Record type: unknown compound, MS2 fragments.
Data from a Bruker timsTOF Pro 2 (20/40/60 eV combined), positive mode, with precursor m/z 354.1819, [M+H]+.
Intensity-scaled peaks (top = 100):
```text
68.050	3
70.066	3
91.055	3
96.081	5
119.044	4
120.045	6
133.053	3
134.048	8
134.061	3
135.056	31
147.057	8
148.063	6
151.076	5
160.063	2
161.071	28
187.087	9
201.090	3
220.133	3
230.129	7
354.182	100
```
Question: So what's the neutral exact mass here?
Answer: 353.1739
Question: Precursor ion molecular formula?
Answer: C20H24N3O3+
Question: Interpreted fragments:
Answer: 187.087 C11H11N2O+, 161.071 C9H9N2O+, 147.057 C8H7N2O+, 135.056 C7H7N2O+, 134.048 C7H6N2O+
Question: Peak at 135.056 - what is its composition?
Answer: C7H7N2O+
Question: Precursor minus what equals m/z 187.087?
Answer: C9H13NO2
Question: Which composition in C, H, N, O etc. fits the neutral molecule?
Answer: C20H23N3O3
Question: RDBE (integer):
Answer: 11
Question: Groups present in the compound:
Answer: methoxy, tertiary amine, aniline nitrogen, benzene ring, piperazine
Question: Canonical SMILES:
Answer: COc1ccc(OCCN2CCN(c3nc4ccccc4o3)CC2)cc1
